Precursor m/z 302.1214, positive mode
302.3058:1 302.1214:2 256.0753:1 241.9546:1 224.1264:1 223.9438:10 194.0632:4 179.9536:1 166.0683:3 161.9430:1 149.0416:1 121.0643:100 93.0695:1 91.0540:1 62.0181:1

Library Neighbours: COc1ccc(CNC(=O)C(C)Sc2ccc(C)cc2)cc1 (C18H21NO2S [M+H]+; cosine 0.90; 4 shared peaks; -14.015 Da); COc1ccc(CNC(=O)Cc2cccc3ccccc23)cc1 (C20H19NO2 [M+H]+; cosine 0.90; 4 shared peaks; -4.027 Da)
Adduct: [M+H]+
Candidate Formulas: C17H19NO2S (+1.6 ppm), C11H25Cl2N3S (-1.7 ppm), C8H20ClN5O5 (-3.9 ppm); 16 CHNOPSFCl formulas within 5 ppm
Formula: C17H19NO2S
Fragments: 194.0632 C10H12NOS+; 166.0683 C9H12NS+; 121.0643 C8H9O+
Groups: amide, methoxy, thioether, benzene ring
Smiles: c1(SCC(=O)NCc2ccccc2OC)ccc(C)cc1
Instrument: Orbitrap ID-X
Collision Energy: NCE 15
